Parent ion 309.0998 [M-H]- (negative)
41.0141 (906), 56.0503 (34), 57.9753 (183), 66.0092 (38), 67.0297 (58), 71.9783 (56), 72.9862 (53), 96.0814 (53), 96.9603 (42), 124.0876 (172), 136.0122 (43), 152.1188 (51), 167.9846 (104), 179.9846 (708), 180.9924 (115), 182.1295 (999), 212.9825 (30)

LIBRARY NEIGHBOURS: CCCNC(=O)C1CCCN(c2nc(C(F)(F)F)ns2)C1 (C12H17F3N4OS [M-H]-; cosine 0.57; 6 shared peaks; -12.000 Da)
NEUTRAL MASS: 310.1075
CANDIDATE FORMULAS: C11H17F3N4OS (-1.4 ppm), C14H19N2O4P (-3.8 ppm), C12H18F3N2O2P (+4.1 ppm); 23 CHNOPSFCl formulas within 5 ppm
FORMULA: C11H17F3N4OS
FRAGMENTS: 179.9846 C4HF3N3S-, 167.9846 C3HF3N3S-, 96.0814 C6H10N-, 56.0503 C3H6N-
SMILES: C1COC(C)(C)CN1CCNc1nc(C(F)(F)F)ns1
INSTRUMENT: Orbitrap ID-X
COLLISION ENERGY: NCE 60
